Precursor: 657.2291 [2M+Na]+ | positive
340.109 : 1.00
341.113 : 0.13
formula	C16H19N3O2S
instrument	Bruker timsTOF Pro 2
collision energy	20/40/60 eV combined
ccs	241.4
